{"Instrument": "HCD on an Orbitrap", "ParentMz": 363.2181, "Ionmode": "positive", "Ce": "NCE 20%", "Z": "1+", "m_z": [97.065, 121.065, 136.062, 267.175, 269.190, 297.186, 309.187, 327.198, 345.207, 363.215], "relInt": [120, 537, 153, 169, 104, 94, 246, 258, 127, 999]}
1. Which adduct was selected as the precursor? [M+H]+
2. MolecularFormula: C21H30O5
3. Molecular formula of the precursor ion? C21H31O5+
4. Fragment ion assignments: 327.198 C21H27O3+; 309.187 C21H25O2+; 121.065 C8H9O+
5. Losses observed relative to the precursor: H4O2 (two waters) to 327.198
6. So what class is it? Steroids and steroid derivatives / Hydroxysteroids
7. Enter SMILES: CC12CCC(=O)C=C1CCC1C2C(O)CC2(C)C1CCC2(O)C(=O)CO
8. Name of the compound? hydrocortisone
9. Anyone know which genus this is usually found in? Homo
